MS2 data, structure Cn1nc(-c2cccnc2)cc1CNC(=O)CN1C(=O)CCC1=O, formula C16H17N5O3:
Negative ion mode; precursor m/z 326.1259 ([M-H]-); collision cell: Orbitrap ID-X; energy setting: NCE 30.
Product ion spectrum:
326.1249 58
282.1349 4
227.0931 2
202.0615 3
158.0715 50
123.0567 2
112.0398 16
103.0298 2
98.0241 100
84.0086 4
54.0344 3
41.9980 8
41.0029 3
